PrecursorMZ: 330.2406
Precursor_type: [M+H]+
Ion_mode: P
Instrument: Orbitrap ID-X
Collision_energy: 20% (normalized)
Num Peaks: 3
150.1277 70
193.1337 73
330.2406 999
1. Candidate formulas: C19H30F3N (+0.9 ppm), C17H27N7 (+1.6 ppm), C14H28FN7O (-1.9 ppm), C16H32ClN5 (-3.9 ppm); 5 CHNOPSFCl formulas within 5 ppm
2. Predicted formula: C17H27N7
3. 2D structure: Cc1nc(N2CCN(CCn3nccn3)CC2)cc(C(C)(C)C)n1
